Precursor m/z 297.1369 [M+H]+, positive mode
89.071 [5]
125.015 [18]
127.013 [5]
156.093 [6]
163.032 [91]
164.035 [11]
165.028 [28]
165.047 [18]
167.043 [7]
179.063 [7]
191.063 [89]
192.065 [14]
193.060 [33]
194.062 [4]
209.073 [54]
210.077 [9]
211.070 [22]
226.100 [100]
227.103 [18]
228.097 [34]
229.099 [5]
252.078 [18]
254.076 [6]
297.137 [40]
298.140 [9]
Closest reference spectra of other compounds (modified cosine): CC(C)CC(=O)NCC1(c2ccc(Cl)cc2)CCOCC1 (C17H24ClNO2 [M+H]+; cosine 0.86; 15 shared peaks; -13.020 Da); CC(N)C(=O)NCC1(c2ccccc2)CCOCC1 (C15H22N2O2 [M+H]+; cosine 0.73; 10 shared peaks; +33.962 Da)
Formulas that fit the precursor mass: C15H21ClN2O2 (+1.6 ppm), C13H17FN4O3 (+3.9 ppm), C12H21FO7 (+8.4 ppm); 31 CHNOPSFCl formulas within 10 ppm
Composition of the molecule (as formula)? C15H21ClN2O2
Key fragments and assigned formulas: 252.078 C13H15ClNO2+, 226.100 C12H17ClNO+, 209.073 C12H14ClO+, 191.063 C12H12Cl+, 179.063 C11H12Cl+, 165.047 C10H10Cl+, 163.032 C10H8Cl+, 125.015 C7H6Cl+
Can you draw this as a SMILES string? CCNC(=O)NCC1(c2cccc(Cl)c2)CCOCC1
Instrument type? Bruker timsTOF Pro 2
Energy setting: 20 eV
Collision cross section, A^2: 168.2
